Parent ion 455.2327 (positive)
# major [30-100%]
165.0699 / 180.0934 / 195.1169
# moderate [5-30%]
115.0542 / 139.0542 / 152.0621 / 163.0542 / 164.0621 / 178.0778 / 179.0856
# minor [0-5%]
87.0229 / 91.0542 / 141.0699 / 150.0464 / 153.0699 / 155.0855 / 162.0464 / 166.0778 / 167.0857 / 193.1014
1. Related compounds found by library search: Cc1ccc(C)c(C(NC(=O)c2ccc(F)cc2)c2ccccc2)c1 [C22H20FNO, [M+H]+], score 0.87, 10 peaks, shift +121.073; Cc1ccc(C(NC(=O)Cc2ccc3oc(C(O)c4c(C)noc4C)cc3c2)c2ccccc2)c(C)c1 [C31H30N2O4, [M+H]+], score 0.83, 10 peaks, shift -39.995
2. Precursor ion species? [M+H]+
3. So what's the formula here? C29H30N2O3
4. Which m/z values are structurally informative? 91.0542 = benzyl/tropylium
5. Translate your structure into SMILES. Cc1ccc(C(NC(=O)Cc2ccc(OCc3c(C)noc3C)cc2)c2ccccc2)c(C)c1
6. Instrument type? Orbitrap ID-X, MSn scans merged into one pseudo-MS2
7. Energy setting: NCE 15/20/40/60 merged
